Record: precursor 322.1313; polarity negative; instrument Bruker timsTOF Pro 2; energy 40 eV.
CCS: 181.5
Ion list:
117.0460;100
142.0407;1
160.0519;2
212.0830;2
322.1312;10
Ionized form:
[M-H]-
Which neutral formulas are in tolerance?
C17H17N5O2 (+1.1 ppm), C11H23Cl2N7 (-1.9 ppm), C17H25NOS2 (+2.5 ppm), C16H22ClN3O2 (-4.6 ppm), C13H25NO6S (-5.2 ppm); 34 CHNOPSFCl formulas within 10 ppm
Molecular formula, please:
C17H17N5O2
Annotation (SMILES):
O=C(NC1(c2ncccn2)CCOCC1)c1n[nH]c2ccccc12
